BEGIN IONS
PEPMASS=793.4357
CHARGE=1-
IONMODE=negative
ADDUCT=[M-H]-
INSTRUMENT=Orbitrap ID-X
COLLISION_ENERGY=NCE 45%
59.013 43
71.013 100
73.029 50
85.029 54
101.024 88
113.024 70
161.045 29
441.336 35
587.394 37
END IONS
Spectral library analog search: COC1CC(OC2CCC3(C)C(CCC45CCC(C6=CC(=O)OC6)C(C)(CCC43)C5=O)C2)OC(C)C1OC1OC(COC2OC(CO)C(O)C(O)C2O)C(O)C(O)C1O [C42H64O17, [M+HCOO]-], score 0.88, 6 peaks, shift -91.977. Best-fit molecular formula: C42H66O14. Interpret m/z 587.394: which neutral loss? C7H10O7. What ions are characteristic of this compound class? 113.024 = hexuronic-acid or hexose ring fragment, 59.013 = acetate or sugar cross-ring ion. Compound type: Prenol lipids / Terpene glycosides. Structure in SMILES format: CC1CCC2(C(=O)O)CCC3(C(=O)O)C(=CCC4C5(C)CCC(OC6OC(C)C(O)C(OC7OC(CO)C(O)C(O)C7O)C6O)C(C)(C)C5CCC43C)C2C1C. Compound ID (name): Quinovic acid glycoside 2. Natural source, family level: Rubiaceae.
